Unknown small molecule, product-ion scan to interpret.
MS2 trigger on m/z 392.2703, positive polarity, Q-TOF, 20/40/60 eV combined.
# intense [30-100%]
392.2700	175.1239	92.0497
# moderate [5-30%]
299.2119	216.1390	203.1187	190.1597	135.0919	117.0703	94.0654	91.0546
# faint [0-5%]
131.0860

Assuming [M+H]+, what neutral mass results? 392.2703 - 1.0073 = 391.2630 Da.
10 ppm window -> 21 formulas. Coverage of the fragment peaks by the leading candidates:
C22H34FN3O2 -1.2 ppm, 100%
C25H33N3O +1.7 ppm, 100%
C18H30FN9 +5.6 ppm, 90%
C22H37N3OS -6.9 ppm, 100%
Parsimony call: C25H33N3O (+1.7 ppm, RDBE 11) beats C22H34FN3O2, which covers the fragments equally but needs more heteroatom kinds.
Observed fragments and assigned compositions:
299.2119 C19H27N2O+, loss of C6H7N
203.1187 C12H15N2O+, loss of C13H19N
175.1239 C11H15N2+, loss of C14H19NO
94.0654 C6H8N+, loss of C19H26N2O
92.0497 C6H6N+, loss of C19H28N2O
Structure: O=C(C1CCCN(Cc2cccnc2)C1)N1CCC(CCc2ccccc2)CC1 (C25H33N3O).
